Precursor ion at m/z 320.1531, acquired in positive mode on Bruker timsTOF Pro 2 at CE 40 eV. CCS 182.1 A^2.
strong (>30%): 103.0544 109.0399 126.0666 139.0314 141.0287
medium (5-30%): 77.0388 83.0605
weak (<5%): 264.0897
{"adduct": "[M+H]+", "neutral_mass": "319.1451", "precursor_ion": "C17H23ClN3O+", "diagnostic_ions": "77.0388 = phenyl", "formula": "C17H22ClN3O", "rdbe": "8", "groups": "amide; benzene ring; pyrazole; aryl chloride", "smiles": "Cc1c(C(=O)NC(C)c2cccc(Cl)c2)cnn1C(C)(C)C"}
